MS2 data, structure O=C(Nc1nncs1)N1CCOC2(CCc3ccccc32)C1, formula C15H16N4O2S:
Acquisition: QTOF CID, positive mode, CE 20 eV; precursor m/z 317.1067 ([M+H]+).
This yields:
100.040 3
102.012 18
127.992 10
129.071 19
188.108 11
190.123 100
216.102 8
317.106 32
